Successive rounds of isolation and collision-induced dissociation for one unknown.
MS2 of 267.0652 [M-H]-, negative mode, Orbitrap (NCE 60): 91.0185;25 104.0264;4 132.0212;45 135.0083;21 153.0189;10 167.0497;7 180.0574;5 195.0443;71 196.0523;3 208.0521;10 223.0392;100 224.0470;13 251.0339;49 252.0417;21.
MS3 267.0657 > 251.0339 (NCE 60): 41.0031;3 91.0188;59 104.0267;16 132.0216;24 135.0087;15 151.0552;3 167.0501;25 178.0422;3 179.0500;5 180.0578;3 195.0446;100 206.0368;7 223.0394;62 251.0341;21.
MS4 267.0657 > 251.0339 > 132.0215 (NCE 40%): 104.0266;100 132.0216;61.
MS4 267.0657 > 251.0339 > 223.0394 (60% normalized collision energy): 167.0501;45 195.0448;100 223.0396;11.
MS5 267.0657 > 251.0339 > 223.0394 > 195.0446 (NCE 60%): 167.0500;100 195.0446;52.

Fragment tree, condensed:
C16H11O4- -(CH4)-> C15H7O4- -(C7H3O2)-> C8H4O2-
C16H11O4- -(CH4)-> C15H7O4- -(CO)-> C14H7O3- -(CO)-> C13H7O2-
FORMULA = C16H12O4
CLASS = Isoflavonoids / O-methylated isoflavonoids
SMILES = c1c(O)ccc2c(=O)c(-c3ccc(OC)cc3)coc12
NAME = formononetin
MAIN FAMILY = Fabaceae
